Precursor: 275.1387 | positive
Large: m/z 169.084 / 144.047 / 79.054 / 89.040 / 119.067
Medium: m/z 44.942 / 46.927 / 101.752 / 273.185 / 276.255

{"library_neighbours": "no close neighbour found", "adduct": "[M+H]+", "candidate_formulas": "C15H18N2O3 (-1.2 ppm), C8H15FN8O2 (+4.5 ppm), C15H21ClF2 (+5.2 ppm), C13H17F3N2O (+7.8 ppm), C14H23ClO3 (-7.8 ppm); 19 CHNOPSFCl formulas within 10 ppm", "formula": "C15H18N2O3", "fragments": "79.054 C6H7+", "smiles": "O=C(NCC1(O)CCOCC1)c1cc2ccccc2[nH]1", "instrument": "Bruker timsTOF Pro 2", "collision_energy": "40 eV", "ccs": "163.9"}
